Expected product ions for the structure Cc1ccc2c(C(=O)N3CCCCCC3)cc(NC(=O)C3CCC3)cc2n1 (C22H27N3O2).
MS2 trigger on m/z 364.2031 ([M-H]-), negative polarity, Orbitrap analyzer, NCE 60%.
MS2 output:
336.171 / 100 C20H22N3O2- | 282.160 / 47 C17H20N3O- | 364.202 / 11 C22H26N3O2- | 211.087 / 9 C13H11N2O- | 157.076 / 8 C10H9N2- | 280.145 / 7 C17H18N3O- | 66.034 / 6 C4H4N- | 238.074 / 5 C14H10N2O2- | 209.071 / 4 C13H9N2O- | 283.144 / 3 | 128.071 / 3 | 41.998 / 2 CNO- | 41.003 / 2 C2HO-
